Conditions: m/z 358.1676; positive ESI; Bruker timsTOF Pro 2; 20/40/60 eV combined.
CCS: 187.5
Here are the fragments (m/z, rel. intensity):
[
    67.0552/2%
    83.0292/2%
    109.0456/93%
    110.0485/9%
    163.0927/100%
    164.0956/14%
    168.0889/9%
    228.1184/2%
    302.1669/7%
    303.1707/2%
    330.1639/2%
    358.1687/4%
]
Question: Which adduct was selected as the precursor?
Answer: [M+H]+
Question: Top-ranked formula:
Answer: C18H20FN5O2
Question: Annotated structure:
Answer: NC(=O)c1cn(C2CN(C(=O)C3(c4ccc(F)cc4)CCCC3)C2)nn1
